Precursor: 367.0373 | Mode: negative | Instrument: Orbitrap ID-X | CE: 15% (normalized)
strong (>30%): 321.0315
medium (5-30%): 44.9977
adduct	[M+HCOO]-
neutral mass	322.0388
candidate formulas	C10H12F5O4P (-0.7 ppm), C14H12Cl2N4O (+0.9 ppm), C9H11FN4O6S (+2.4 ppm), C18H8F2N2S (+4.6 ppm); 52 CHNOPSFCl formulas within 5 ppm
formula	C14H12Cl2N4O
fragments	321.0315 C14H11Cl2N4O-
neutral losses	CH2O2 (formic acid from the adduct) to 321.0315
smiles	Cc1nc(NCc2ccc(-c3cc(Cl)cc(Cl)c3)o2)n[nH]1
